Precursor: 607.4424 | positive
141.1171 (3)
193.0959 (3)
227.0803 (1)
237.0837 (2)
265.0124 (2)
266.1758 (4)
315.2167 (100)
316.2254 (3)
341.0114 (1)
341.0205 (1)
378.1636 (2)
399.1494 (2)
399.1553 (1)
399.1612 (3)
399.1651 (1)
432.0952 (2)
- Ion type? [2M+Na]+
- Based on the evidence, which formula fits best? C16H28N4O
- What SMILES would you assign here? Cc1nn(C)c(C)c1CC(C)NC(=O)NC1CCCC1C
- MS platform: Bruker timsTOF Pro 2
- Energy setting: stepped 20/40/60 eV
- CCS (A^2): 240.7
